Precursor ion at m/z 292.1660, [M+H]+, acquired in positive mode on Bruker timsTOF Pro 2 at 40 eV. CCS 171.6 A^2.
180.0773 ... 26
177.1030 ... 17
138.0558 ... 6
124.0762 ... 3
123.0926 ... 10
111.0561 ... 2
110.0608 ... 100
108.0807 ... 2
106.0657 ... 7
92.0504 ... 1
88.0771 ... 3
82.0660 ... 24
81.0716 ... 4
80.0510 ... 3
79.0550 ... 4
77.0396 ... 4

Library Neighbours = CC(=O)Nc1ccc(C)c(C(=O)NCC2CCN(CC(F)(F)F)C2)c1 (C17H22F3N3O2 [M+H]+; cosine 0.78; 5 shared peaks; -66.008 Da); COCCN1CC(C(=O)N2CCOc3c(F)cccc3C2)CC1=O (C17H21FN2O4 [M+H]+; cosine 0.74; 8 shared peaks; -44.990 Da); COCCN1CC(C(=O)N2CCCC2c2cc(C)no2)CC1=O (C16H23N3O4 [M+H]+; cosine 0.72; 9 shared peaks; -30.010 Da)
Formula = C15H21N3O3
Precursor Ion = C15H22N3O3+
Rdbe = 7
Smiles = C1C(=C)CC1(C)c1noc(C2CC(=O)N(CCOC)C2)n1
